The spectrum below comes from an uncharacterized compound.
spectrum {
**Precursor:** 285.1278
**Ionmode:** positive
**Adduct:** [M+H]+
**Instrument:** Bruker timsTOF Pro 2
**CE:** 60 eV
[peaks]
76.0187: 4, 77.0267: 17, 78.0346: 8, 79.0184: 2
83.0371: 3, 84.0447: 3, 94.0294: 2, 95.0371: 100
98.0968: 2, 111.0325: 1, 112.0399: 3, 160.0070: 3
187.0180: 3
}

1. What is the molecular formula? C13H20N2O3S
2. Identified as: 6-ethoxy-N-ethyl-N-(2-methylprop-2-en-1-yl)pyridine-3-sulfonamide
3. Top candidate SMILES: C=C(C)CN(CC)S(=O)(=O)c1ccc(OCC)nc1
